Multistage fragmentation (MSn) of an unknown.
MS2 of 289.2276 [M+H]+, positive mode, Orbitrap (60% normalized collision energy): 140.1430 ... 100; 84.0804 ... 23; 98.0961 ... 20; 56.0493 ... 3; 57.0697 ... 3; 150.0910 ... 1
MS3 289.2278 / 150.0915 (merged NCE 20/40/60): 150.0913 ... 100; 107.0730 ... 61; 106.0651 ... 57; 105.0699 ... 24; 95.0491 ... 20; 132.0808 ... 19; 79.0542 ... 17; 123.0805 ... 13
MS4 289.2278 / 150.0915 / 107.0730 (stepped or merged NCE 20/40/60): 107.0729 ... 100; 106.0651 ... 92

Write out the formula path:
C18H29N2O+, minus C9H17N gives C9H12NO+, minus C2H3O gives C7H9N+
{"formula": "C18H28N2O", "class": "Carboxylic acids and derivatives / Amino acids, peptides, and analogues", "name": "Levobupivacaine", "smiles": "CCCCN1CCCCC1C(=O)Nc1c(C)cccc1C"}
